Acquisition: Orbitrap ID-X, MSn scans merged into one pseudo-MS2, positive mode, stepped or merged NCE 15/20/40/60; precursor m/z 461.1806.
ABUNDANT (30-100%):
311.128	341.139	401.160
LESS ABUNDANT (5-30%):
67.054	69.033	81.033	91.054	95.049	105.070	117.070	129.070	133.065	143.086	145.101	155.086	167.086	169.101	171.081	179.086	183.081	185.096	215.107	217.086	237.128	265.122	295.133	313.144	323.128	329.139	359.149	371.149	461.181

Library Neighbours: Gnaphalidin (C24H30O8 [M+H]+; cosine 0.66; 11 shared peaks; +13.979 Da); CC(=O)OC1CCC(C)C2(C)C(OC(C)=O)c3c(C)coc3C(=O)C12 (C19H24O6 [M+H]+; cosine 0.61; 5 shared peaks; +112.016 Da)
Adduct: [M+H]+
Neutral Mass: 460.1733
Candidate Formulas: C24H28O9 (0.0 ppm), C21H28F3N2O4P (-1.2 ppm), C21H25F5N4S (+2.9 ppm), C25H24N4O5 (-2.9 ppm); 128 CHNOPSFCl formulas within 5 ppm
Formula: C24H28O9
Neutral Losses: C2H4O2 (acetic acid) to 401.160
Class: Lipids and lipid-like molecules > Prenol lipids > Terpene lactones
Np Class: Terpenoids; Diterpenoids
Name: Teucryeminone
Smiles: CC(=O)OCC12C(=O)CC(C)C3(CC(c4ccoc4)OC3=O)C1CCC(OC(C)=O)C21CO1
Main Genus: Teucrium
